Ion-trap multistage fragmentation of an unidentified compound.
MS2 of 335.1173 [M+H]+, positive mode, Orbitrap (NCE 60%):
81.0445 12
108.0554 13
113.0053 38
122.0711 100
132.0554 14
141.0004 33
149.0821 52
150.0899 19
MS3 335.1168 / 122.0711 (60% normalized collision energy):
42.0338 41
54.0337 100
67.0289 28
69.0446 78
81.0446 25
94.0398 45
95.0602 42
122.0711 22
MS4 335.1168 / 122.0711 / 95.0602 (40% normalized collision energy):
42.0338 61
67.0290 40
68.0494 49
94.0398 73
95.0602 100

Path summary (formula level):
C15H19N4O3S+, minus C9H11NO3S gives C6H8N3+, minus CHN gives C5H7N2+
- Formula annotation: C15H18N4O3S
- SMILES: CCOc1ccccc1S(=O)(=O)NCCn1ccn2nccc12
